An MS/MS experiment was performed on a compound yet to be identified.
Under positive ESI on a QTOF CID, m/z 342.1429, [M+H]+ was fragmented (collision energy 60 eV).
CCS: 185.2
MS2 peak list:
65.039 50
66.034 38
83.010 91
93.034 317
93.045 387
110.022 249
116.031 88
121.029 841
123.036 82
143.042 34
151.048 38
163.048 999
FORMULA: C16H18F3N3O2
GROUPS: amide, benzene ring, pyrazole, trifluoromethyl
SMILES: CC(C)Oc1ccc(C(=O)NCc2cnn(CC(F)(F)F)c2)cc1
